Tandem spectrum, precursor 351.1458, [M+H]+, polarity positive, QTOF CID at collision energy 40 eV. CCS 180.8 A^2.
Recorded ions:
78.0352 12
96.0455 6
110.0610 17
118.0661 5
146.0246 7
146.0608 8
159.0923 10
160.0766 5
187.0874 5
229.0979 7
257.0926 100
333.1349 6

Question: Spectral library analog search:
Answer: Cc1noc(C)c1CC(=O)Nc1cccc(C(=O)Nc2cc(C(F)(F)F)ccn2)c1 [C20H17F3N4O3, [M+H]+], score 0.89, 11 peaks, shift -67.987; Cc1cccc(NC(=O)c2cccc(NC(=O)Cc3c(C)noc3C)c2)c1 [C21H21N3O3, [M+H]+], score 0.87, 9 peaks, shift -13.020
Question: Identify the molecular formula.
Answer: C19H18N4O3
Question: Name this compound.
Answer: 3-[2-(3,5-dimethyl-1,2-oxazol-4-yl)acetamido]-N-(pyridin-2-yl)benzamide
Question: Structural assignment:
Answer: Cc1noc(C)c1CC(=O)Nc1cccc(C(=O)Nc2ccccn2)c1
